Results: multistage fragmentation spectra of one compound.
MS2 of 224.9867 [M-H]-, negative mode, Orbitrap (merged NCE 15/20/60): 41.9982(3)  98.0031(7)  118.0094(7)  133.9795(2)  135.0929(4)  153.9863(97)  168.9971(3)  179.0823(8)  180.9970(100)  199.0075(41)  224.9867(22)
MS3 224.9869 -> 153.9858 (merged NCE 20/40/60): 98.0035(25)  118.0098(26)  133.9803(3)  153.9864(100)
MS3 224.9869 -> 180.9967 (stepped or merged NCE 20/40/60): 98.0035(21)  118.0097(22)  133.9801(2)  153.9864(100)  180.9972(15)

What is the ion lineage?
C9H3ClFN2O2- -(CO2)-> C8H3ClFN2-
{"formula": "C9H4ClFN2O2", "smiles": "c1(Cl)cc2cnc(C(=O)O)nc2cc1F"}
